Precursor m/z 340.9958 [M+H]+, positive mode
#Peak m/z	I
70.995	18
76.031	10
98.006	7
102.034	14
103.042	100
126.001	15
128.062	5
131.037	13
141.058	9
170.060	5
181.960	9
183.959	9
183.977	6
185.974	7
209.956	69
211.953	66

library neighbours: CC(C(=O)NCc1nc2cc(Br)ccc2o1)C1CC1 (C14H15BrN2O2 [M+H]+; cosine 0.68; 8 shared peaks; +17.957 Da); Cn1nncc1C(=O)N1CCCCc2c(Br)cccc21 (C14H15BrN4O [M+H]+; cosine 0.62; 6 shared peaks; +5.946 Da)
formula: C13H13BrN2O2S
fragments: 209.956 C8H5BrNO+, 183.977 C7H7BrN+, 181.960 C7H5BrN+, 126.001 C5H4NOS+, 98.006 C4H4NS+
smiles: COCc1c(Br)cccc1NC(=O)c1scnc1C
instrument: Bruker timsTOF Pro 2
collision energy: 60 eV
ccs: 168.7
